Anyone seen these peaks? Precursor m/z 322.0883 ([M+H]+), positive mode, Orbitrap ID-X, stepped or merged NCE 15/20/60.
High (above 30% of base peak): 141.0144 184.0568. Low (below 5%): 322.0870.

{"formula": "C16H13F2NO4", "smiles": "O=C(NCCOc1ccc2c(c1)OCO2)c1c(F)cccc1F"}
